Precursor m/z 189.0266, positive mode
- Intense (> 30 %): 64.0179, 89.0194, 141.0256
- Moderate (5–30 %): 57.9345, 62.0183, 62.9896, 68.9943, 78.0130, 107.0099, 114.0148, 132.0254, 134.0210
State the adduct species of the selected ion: [M+H-H2O]+. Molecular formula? C7H5F3N2O2. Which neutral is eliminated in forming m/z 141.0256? CHFO. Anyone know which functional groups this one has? carboxylic acid, pyridine, trifluoromethyl. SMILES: Nc1nccc(C(F)(F)F)c1C(=O)O. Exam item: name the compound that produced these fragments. 2-AMINO-4-(TRIFLUOROMETHYL)NICOTINIC ACID. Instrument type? Orbitrap ID-X. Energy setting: NCE 60.
